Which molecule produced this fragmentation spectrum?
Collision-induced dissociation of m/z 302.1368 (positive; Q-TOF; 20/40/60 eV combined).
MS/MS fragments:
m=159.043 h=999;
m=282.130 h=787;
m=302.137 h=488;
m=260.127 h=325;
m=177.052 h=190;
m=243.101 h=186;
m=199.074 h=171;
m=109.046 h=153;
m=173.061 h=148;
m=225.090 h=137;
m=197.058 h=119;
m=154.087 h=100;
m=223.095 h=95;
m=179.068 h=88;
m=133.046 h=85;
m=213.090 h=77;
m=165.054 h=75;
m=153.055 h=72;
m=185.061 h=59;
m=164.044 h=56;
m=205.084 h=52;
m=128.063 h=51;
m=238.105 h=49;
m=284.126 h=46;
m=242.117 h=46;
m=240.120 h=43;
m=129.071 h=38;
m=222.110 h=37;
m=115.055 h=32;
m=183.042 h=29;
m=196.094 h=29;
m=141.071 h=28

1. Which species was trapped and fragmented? [M+H]+
2. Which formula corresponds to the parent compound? C15H18F3NO2
3. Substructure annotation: amide; benzene ring; trifluoromethyl
4. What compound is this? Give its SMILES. CC(=O)NCC1(c2cccc(C(F)(F)F)c2)CCOCC1
